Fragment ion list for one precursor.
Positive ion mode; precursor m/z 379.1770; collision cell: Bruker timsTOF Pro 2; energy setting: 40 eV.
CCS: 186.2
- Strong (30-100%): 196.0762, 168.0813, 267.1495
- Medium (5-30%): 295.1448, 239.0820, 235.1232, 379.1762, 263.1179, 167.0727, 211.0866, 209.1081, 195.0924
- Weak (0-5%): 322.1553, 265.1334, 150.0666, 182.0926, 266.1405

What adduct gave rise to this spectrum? [M+H]+. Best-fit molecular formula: C21H22N4O3. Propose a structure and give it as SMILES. COC1CC(c2nnc(C)o2)N(C(=O)c2cc(C3CC3)nc3ccccc23)C1.
